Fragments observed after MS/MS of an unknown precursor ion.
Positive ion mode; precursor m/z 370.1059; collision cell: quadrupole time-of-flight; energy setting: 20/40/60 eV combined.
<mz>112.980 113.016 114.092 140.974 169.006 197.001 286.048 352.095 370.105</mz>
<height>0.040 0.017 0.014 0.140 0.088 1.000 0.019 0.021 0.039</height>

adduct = [M+H]+
neutral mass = 369.0979
precursor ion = C17H21ClNO6+
fragments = 197.001 C9H6ClO3+; 169.006 C8H6ClO2+; 140.974 C6H2ClO2+
formula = C17H20ClNO6
rdbe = 8
groups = carboxylic acid, amide, benzene ring, aryl chloride
smiles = O=C(O)CCN(C(=O)c1cc(Cl)c2c(c1)OCCO2)C1CCOCC1
